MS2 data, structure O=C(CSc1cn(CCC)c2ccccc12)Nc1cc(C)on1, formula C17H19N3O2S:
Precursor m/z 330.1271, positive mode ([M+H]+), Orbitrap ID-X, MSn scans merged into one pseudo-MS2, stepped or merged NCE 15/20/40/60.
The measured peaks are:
S (>30%):
43.0179, 44.9794, 84.0443, 148.0213, 171.0221, 190.0684, 232.0792
M (5-30%):
103.0210
